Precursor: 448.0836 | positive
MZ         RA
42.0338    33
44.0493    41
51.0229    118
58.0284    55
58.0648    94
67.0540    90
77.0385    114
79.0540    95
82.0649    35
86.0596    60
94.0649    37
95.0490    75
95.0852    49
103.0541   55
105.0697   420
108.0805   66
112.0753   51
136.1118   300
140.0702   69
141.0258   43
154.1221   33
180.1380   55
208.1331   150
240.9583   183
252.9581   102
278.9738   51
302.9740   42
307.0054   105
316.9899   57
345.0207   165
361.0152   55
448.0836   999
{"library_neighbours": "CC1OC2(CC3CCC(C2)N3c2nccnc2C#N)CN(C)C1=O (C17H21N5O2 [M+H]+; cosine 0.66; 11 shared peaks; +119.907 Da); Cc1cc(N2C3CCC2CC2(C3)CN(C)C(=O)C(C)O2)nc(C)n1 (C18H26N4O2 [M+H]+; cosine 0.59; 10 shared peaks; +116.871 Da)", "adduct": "[M+H]+", "neutral_mass": "447.0769", "formula": "C18H21BrF3N3O2", "groups": "lactam, pyridine, piperidine, morpholine, pyrrolidine, trifluoromethyl, aryl bromide", "smiles": "CC1OC2(CC3CCC(C2)N3c2ncc(C(F)(F)F)cc2Br)CN(C)C1=O", "instrument": "Orbitrap ID-X, MSn scans merged into one pseudo-MS2", "collision_energy": "NCE 20/40/45/60 merged"}
